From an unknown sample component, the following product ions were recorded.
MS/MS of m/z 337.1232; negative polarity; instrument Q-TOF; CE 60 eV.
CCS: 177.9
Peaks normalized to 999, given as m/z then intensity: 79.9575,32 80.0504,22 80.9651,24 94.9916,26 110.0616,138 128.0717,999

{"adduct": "[M-H]-", "neutral_mass": "338.1300", "precursor_ion": "C16H21N2O4S-", "formula": "C16H22N2O4S", "smiles": "C1CCN(S(=O)(=O)NCC2CC2c2ccccc2)CC1C(=O)O"}
